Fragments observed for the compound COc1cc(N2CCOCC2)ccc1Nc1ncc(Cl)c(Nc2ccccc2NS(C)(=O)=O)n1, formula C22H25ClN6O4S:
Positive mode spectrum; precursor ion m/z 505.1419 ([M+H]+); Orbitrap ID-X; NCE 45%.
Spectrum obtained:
{135.068/26 150.079/34 165.102/24 192.102/85 193.039/27 193.110/305 194.048/29 208.121/999 219.044/187 233.117/135 359.162/42 390.180/25 395.140/256 426.159/140}
